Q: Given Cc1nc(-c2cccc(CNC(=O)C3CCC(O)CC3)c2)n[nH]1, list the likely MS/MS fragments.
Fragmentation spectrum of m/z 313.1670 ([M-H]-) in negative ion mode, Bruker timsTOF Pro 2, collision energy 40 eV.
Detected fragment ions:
MZ  Intensity  assignment
313.167  100  C17H21N4O2-
311.152  14
295.157  41  C17H19N4O-
267.126  5  C15H15N4O-
257.141  14  C14H17N4O-
241.109  28  C13H13N4O-
229.110  3  C12H13N4O-
213.078  37  C11H9N4O-
212.071  3
187.099  40  C10H11N4-
185.083  22  C10H9N4-
183.067  3  C10H7N4-
171.080  63  C12H11O-
158.073  23  C9H8N3-
